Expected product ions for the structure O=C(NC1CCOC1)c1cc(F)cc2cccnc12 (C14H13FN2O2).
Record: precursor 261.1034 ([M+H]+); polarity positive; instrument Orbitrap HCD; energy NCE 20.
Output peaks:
71.049,13
173.051,10
174.035,18
192.045,27
243.093,3
261.103,100
